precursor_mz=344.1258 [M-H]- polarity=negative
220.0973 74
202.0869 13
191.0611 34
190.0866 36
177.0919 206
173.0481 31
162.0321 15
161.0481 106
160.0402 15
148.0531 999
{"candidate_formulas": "C17H19N3O5 (+1.8 ppm), C20H18F3NO (-2.8 ppm), C12H20ClF4N5 (-3.7 ppm), C8H18F3N9OS (+6.9 ppm), C13H20F5N3S (+9.5 ppm); 64 CHNOPSFCl formulas within 10 ppm", "formula": "C17H19N3O5", "fragments": "220.0973 C12H14NO3-; 190.0866 C11H12NO2-; 177.0919 C11H13O2-; 173.0481 C10H7NO2-; 161.0481 C9H7NO2-; 148.0531 C7H6N3O-", "groups": "carboxylic acid; amide; benzene ring; pyrazole", "smiles": "CCOc1ccc2c(c1)CC(C(=O)Nc1ccn(CC(=O)O)n1)CO2", "instrument": "Bruker timsTOF Pro 2", "collision_energy": "40 eV", "ccs": "178.3"}
